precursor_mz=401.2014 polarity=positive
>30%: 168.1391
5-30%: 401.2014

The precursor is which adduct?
[M+H]+
Provide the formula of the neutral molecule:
C21H28N4O2S
Formula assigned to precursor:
C21H29N4O2S+
rdbe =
10
Functional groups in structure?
amide; tertiary amine; benzene ring
Give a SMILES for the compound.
Cc1ccc(CNC(=O)c2nnc(CN3CCOCC4(CCCC4)C3)s2)cc1
Instrument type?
Bruker timsTOF Pro 2
CE:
20 eV
CCS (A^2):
208.8
